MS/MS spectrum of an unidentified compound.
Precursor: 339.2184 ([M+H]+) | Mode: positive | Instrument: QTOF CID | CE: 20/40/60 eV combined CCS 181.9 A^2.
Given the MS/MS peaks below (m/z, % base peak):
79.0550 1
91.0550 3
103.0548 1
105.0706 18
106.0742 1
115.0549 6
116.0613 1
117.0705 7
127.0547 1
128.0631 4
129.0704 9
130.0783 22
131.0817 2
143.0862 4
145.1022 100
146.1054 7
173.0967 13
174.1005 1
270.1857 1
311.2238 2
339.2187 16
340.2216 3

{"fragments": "173.0967 C12H13O+; 145.1022 C11H13+; 130.0783 C10H10+; 129.0704 C10H9+; 128.0631 C10H8+; 117.0705 C9H9+; 115.0549 C9H7+; 105.0706 C8H9+", "formula": "C20H26N4O", "smiles": "Cc1cc(C)cc(C2(C(=O)N3CCC(Cn4cncn4)CC3)CC2)c1"}
